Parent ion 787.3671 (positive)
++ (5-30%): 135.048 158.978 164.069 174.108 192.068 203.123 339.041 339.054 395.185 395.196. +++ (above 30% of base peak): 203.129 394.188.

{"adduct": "[2M+H]+", "formula": "C21H23N5O3", "precursor_ion": "C42H47N10O6+", "rdbe": "13", "name": "2-methoxy-N-[2-oxo-2-(3-{[1,2,4]triazolo[4,3-a]pyridin-3-yl}piperidin-1-yl)ethyl]benzamide", "smiles": "c1cccc(C(=O)NCC(=O)N2CCCC(c3nnc4ccccn34)C2)c1OC", "instrument": "Bruker timsTOF Pro 2", "collision_energy": "stepped 20/40/60 eV"}
